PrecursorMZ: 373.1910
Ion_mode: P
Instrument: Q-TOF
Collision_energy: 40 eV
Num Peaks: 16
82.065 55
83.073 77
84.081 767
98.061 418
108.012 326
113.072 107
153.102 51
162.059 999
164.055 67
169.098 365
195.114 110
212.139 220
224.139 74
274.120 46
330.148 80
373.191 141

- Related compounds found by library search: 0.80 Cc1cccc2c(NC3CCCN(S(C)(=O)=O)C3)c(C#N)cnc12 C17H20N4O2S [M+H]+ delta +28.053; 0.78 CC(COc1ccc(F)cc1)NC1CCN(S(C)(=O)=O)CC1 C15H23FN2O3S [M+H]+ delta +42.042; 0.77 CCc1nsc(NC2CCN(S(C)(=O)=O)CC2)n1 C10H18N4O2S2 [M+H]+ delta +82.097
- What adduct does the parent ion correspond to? [M+H]+
- Molecular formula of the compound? C16H28N4O4S
- Parent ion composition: C16H29N4O4S+
- Formula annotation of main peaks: 162.059 C6H12NO2S+; 98.061 C5H8NO+; 84.081 C5H10N+
- Assigned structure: CS(=O)(=O)N1CCC(N2CCN(C(=O)C(=O)N3CCCC3)CC2)CC1
